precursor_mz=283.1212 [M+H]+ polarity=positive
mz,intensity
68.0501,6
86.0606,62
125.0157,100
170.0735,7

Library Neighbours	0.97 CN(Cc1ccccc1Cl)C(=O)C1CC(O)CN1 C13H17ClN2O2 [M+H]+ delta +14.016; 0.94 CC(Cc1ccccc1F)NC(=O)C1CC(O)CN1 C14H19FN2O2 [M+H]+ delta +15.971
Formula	C14H19ClN2O2
Fragments	170.0735 C9H13ClN+, 125.0157 C7H6Cl+, 86.0606 C4H8NO+, 68.0501 C4H6N+
Smiles	CCN(Cc1ccccc1Cl)C(=O)C1CC(O)CN1
Instrument	Bruker timsTOF Pro 2
Collision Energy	40 eV
Ccs	163.1
